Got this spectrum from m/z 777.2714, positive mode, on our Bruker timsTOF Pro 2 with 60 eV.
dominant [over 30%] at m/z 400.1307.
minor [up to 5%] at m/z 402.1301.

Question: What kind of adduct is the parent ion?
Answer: [2M+Na]+
Question: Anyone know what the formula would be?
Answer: C18H23N3O4S
Question: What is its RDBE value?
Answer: 9
